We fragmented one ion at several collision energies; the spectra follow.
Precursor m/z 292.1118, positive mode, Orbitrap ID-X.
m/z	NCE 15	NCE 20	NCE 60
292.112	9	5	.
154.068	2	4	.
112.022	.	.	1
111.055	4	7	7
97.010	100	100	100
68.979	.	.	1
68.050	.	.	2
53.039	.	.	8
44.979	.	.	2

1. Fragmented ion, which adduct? [M+H]+
2. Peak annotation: 97.010 C5H5S+
3. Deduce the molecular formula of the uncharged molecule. C14H17N3O2S
4. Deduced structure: COc1nccc(C(=O)N(Cc2cccs2)C(C)C)n1
